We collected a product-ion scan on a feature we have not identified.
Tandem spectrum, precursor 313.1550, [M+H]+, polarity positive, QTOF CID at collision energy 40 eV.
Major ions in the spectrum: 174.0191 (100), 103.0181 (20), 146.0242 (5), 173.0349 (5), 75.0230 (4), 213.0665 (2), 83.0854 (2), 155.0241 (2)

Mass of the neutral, [M+H]+ basis: 313.1550 - 1.0073 = 312.1477 Da
37 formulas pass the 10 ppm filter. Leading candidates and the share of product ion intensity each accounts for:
C18H20N2O3 +1.1 ppm, 100%
C11H20N8OS -1.1 ppm, 99%
C13H21ClN6O +3.8 ppm, 99%
C12H21N6O2P +4.4 ppm, 94%
C11H17FN8O2 +6.0 ppm, 95%
Tied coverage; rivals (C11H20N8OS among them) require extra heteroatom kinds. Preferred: C18H20N2O3, +1.1 ppm, RDBE 10.
Here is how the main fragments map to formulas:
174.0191 C9H4NO3+, loss of C9H17N
173.0349 C9H5N2O2+, loss of C9H16O
146.0242 C8H4NO2+, loss of C10H17NO
103.0181 C7H3O+, loss of C11H18N2O2
75.0230 C6H3+, loss of C12H18N2O3
These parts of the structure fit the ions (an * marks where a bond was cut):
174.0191 *C(=O)c1cccc2c1C(=O)NC2=O
146.0242 *c1cccc2c1C(=O)NC2=O
Our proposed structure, C1(N(C(=O)c2cccc3c2C(=O)NC3=O)C2CCCCC2)CC1, matches the formula C18H20N2O3.
